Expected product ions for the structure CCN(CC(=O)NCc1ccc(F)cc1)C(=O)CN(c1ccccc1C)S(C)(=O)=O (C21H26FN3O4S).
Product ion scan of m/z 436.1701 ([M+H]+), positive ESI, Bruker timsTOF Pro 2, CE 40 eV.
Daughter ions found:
mz:91.0555 ab:3; mz:109.0459 ab:5 <C7H6F+>; mz:118.0659 ab:16; mz:119.0740 ab:47; mz:132.0823 ab:2; mz:133.0892 ab:7; mz:147.0690 ab:26; mz:198.0593 ab:100; mz:203.1193 ab:25; mz:204.1264 ab:54; mz:211.1247 ab:17 <C11H16FN2O+>; mz:232.1215 ab:10
Ion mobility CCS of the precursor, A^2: 203.9
